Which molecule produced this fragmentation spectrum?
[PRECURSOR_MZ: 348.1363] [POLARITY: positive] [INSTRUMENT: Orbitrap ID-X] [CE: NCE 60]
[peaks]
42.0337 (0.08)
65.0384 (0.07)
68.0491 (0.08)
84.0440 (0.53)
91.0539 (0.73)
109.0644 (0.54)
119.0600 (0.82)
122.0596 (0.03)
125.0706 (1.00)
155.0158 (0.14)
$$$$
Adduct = [M+H]+
Neutral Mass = 347.1304
Precursor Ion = C17H22N3O3S+
Fragments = 125.0706 C6H9N2O+; 119.0600 C7H7N2+; 91.0539 C7H7+
Formula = C17H21N3O3S
Rdbe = 9
Smiles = Cc1ccc(S(=O)(=O)N2CCC(Oc3cc(C)nc(C)n3)C2)cc1
